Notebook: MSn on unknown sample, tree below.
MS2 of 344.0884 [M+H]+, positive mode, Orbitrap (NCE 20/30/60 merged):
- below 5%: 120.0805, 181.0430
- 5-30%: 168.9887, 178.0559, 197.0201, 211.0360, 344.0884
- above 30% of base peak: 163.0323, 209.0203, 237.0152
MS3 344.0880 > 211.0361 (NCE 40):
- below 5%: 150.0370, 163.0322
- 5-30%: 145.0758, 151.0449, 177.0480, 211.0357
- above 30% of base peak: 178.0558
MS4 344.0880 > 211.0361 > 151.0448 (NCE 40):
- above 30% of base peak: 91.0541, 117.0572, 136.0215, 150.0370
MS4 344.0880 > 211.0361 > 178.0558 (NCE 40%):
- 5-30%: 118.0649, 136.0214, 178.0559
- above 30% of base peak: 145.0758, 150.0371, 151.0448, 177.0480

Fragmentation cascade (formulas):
C17H18N3OS2+ -(C8H7NO)-> C9H11N2S2+ -(CH2NS)-> C8H9NS+
C17H18N3OS2+ -(C8H7NO)-> C9H11N2S2+ -(HS)-> C9H10N2S+
Anyone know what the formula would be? C17H17N3OS2
Top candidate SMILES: Cc1ccccc1NC(=O)CSc1ncnc2sc(C)c(C)c12
